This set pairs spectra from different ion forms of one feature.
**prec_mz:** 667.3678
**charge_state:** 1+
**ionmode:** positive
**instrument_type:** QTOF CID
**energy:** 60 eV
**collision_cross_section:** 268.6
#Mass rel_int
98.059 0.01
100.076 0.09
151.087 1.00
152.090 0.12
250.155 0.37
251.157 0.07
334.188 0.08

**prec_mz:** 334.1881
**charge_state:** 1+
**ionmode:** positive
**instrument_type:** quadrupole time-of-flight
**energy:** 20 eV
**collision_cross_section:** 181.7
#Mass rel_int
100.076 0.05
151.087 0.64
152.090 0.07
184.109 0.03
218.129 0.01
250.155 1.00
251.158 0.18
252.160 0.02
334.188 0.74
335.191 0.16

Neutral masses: 333.1803 from 667.3678 as [2M+H]+, 333.1808 from 334.1881 as [M+H]+.
Anyone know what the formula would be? C16H23N5O3. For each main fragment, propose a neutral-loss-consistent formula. from the [M+H]+ precursor, 250.155 C13H20N3O2+, 151.087 C8H11N2O+, 100.076 C5H10NO+. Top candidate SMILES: n1oc(C2CC(OC)CN2C(=O)c2cc(C(C)(C)C)n[nH]2)nc1C.
